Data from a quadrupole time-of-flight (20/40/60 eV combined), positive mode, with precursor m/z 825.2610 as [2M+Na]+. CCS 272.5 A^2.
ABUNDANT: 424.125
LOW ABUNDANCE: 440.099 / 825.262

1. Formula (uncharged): C21H18F3N3O2
2. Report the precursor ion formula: C42H36F6N6NaO4+
3. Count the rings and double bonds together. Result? 13
